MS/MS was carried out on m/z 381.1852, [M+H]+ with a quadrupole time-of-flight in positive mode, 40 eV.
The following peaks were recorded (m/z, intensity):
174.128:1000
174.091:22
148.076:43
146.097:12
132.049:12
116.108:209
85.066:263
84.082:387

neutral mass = 380.1770
precursor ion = C19H29N2O4S+
diagnostic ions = 84.082 = tetrahydropyridinium (piperidine type)
formula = C19H28N2O4S
smiles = COC1CC(N(C)C(=O)Cc2ccc(S(=O)(=O)N3CCCCC3)cc2)C1
